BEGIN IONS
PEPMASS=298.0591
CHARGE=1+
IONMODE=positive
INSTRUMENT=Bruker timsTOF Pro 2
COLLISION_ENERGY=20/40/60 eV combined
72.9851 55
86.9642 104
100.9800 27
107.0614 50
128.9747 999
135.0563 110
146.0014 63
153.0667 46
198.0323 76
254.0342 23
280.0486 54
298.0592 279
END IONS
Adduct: [M+H]+
Neutral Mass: 297.0516
Precursor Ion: C12H13ClN3O4+
Fragments: 280.0486 C12H11ClN3O3+, 198.0323 C9H9ClNO2+, 153.0667 C7H9N2O2+, 146.0014 C5H5ClNO2+, 128.9747 C5H2ClO2+, 72.9851 C3H2Cl+
Neutral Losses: H2O (water) to 280.0486
Formula: C12H12ClN3O4
Name: 2-chloro-N-[(3S,4S)-4-(1H-pyrazol-4-yloxy)oxolan-3-yl]furan-3-carboxamide
Smiles: C(=O)(NC1COCC1Oc1cn[nH]c1)c1ccoc1Cl
